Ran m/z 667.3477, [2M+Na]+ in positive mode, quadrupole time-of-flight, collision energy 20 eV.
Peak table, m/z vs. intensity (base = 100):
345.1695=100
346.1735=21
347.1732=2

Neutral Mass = 322.1794
Formula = C19H22N4O
Fragments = 345.1695 C19H22N4NaO+
